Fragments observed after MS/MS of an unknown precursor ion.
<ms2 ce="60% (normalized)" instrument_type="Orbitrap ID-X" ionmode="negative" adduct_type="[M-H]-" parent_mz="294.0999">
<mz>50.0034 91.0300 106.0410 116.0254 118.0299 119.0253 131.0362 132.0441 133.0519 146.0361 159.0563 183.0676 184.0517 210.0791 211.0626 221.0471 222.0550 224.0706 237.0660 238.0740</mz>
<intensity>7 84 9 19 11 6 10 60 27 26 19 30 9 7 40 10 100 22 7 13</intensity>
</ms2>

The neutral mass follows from [M-H]- as 294.0999 + 1.0073 = 295.1072 Da.
Elemental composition C15H13N5O2 (+0.9 ppm, RDBE 12), picked from 14 formulas within 5 ppm.
With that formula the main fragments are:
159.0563 C9H7N2O-, loss of C6H5N3O
133.0519 C6H5N4-, loss of C9H7NO2
132.0441 C6H4N4-, loss of C9H8NO2
116.0254 C6H2N3-, loss of C9H10N2O2
91.0300 C5H3N2-, loss of C10H9N3O2
Formula C15H13N5O2 - structure n1cnc(Nc2ccc3c(c2)NC(=O)C(C)O3)c2cc[nH]c12.
